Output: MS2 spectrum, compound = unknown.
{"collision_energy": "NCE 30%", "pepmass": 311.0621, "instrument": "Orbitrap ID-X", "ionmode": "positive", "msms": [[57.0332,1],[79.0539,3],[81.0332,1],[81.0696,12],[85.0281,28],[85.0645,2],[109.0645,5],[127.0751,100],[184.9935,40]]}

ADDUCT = [M+H]+
FRAGMENTS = 184.9935 C7H6ClN2S+, 127.0751 C7H11O2+, 109.0645 C7H9O+, 85.0281 C4H5O2+, 81.0696 C6H9+, 79.0539 C6H7+
FORMULA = C14H15ClN2O2S
RDBE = 8
GROUPS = amide; benzene ring; thiazole; aryl chloride
SMILES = O=C(CCC1CCCO1)Nc1nc2ccc(Cl)cc2s1
